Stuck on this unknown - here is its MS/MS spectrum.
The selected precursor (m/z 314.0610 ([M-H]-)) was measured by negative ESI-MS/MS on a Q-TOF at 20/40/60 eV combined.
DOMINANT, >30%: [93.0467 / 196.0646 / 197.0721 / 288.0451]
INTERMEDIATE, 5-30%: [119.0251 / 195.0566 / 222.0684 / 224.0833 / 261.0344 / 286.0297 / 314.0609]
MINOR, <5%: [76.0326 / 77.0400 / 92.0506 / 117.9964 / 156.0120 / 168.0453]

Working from [M-H]-: M = 314.0610 + 1.0073 = 315.0683 Da.
The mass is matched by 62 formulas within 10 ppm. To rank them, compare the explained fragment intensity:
C15H13N3O3S +1.6 ppm, 88%
C7H15ClFN7O2S +0.7 ppm, 72%
C11H12F2N5O2P -4.4 ppm, 65%
In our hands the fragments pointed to C15H13N3O3S: +1.6 ppm, RDBE 11.
Formulas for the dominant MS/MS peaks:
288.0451 C13H10N3O3S-, loss of acetylene (C2H2)
261.0344 C12H9N2O3S-, loss of C3H3N
197.0721 C12H9N2O-, loss of C3H3NO2S
196.0646 C12H8N2O-, loss of C3H4NO2S
195.0566 C12H7N2O-, loss of C3H5NO2S
119.0251 C6H3N2O-, loss of C9H9NO2S
93.0467 C5H5N2-, loss of C10H7NO3S
Each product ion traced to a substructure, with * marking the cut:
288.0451 *CNS(=O)(=O)c1cccc(C(=O)Nc2ccncc2)c1
261.0344 *S(=O)(=O)c1cccc(C(=O)Nc2ccncc2)c1
197.0721 *c1cccc(C(=O)Nc2ccncc2)c1
196.0646 *c1cccc(C(=O)Nc2ccncc2)c1
Structure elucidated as C#CCNS(=O)(=O)c1cccc(C(=O)Nc2ccncc2)c1; its formula is C15H13N3O3S.
